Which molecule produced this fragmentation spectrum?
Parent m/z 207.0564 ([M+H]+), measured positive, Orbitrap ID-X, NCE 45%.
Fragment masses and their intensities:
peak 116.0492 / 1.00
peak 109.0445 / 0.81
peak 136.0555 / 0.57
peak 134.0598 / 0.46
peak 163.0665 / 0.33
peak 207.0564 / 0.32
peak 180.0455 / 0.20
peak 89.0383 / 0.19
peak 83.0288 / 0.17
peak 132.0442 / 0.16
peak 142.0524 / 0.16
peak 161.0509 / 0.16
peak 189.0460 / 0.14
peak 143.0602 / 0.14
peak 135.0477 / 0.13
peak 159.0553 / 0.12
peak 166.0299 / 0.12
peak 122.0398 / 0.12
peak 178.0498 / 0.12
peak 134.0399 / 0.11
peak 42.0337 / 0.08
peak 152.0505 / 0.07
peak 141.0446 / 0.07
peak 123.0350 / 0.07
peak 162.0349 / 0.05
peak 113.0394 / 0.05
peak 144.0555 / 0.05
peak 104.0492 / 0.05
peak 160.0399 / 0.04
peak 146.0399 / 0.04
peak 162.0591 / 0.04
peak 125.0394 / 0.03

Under [M+H]+, neutral M equals 207.0564 - 1.0073 = 206.0491 Da.
Entry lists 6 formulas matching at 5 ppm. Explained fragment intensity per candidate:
C10H7FN2O2 -0.2 ppm, 96%
C11H11O2P -2.6 ppm, 15%
C5H8ClFN6 +4.0 ppm, 37%
The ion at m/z 109.0445 discriminates the candidates: C10H7FN2O2 gives C7H6F+, while C5H8ClFN6 offers no subformula.
Looks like C10H7FN2O2 is the answer: fragments fit, -0.2 ppm, RDBE 8.
Subformula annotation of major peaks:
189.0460 C10H6FN2O+, loss of water (H2O)
163.0665 C9H8FN2+, loss of carbon dioxide (CO2)
161.0509 C9H6FN2+, loss of formic acid (or H2O + CO) (CH2O2)
142.0524 C9H6N2+, loss of CH2FO2
109.0445 C7H6F+, loss of C3H2N2O2; fluorobenzyl
Fragment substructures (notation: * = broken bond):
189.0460 *C(=O)c1ccc(-n2cccn2)c(F)c1
163.0665 *c1ccc(-n2cccn2)c(F)c1
161.0509 *c1ccc(-n2cccn2)c(F)c1
142.0524 *c1ccc(-n2cccn2)c(*)c1
We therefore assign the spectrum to OC(=O)c1ccc(-n2cccn2)c(F)c1, a compound of formula C10H7FN2O2.
